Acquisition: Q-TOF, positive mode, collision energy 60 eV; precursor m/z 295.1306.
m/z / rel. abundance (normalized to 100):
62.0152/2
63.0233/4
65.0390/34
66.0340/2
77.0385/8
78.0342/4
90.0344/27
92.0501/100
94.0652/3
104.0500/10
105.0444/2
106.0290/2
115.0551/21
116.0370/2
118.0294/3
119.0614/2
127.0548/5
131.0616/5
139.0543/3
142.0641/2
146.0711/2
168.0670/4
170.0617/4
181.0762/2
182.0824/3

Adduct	[M+H]+
Neutral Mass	294.1229
Diagnostic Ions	77.0385 = phenyl
Formula	C15H14N6O
Smiles	Cc1cccc(C(=O)Nc2cccc(-n3nnnc3C)c2)n1
